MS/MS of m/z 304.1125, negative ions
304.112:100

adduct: [M-H]-
formula: C15H19N3O2S
instrument: Orbitrap ID-X
collision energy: NCE 20
